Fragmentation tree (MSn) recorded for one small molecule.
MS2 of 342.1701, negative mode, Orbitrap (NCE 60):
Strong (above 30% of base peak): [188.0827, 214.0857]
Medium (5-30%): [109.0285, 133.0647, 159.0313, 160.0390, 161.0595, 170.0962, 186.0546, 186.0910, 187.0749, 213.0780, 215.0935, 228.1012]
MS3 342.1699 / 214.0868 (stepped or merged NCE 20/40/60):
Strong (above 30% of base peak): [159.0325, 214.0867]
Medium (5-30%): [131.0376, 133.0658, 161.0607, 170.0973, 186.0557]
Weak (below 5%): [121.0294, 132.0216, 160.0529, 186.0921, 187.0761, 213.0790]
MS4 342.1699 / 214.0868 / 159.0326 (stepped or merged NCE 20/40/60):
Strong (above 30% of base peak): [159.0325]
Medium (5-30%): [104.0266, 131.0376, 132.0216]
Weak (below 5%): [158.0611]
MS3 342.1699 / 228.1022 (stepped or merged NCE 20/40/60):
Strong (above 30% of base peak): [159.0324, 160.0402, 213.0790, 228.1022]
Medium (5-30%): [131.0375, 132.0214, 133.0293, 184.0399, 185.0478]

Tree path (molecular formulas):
C20H24NO4-, minus C7H12O2 gives C13H12NO2-, minus C4H7 gives C9H5NO2-
C20H24NO4-, minus C6H10O2 gives C14H14NO2-
{"adduct": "[M-H]-", "formula": "C20H25NO4", "class": "Benzenoids > Phenol ethers > Anisoles", "smiles": "COc1ccc(C2(C#N)CCC(C(=O)O)CC2)cc1OC1CCCC1", "name": "Cilomilast"}
